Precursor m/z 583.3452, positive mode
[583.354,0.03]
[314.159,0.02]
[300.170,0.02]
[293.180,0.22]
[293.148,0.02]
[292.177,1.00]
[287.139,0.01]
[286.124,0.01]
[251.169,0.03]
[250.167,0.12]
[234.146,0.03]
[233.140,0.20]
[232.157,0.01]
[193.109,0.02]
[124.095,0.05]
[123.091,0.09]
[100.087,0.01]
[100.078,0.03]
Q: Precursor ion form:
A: [2M+H]+
Q: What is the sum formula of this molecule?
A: C14H21N5O2
Q: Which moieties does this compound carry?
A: amide, pyrazole
Q: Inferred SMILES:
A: CC(=O)NC(C)(C)c1noc(C(C)c2c(C)n[nH]c2C)n1
Q: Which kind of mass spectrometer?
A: Bruker timsTOF Pro 2
Q: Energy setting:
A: stepped 20/40/60 eV
Q: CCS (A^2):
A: 232.9
